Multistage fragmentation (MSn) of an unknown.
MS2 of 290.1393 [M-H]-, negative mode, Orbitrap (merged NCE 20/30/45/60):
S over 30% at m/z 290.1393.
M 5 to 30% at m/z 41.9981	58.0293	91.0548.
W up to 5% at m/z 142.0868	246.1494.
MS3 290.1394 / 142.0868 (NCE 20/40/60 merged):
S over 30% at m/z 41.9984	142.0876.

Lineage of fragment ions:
C16H20NO4-, minus C9H8O2 gives C7H12NO2-
formula	C16H21NO4
smiles	O=C(CC1CCCCO1)NCCc1cccc(C(=O)O)c1
